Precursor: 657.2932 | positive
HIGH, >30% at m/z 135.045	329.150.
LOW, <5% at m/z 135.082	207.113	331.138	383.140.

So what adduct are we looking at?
[2M+H]+
Neutral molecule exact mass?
328.1423
What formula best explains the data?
C18H20N2O4
Write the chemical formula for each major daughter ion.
329.150 C18H21N2O4+; 135.045 C8H7O2+
Molecular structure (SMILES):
CCOc1cccc(CNC(=O)NCc2ccc3c(c2)OCO3)c1
Which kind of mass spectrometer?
Bruker timsTOF Pro 2
Collision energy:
20/40/60 eV combined
Collision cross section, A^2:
244.6
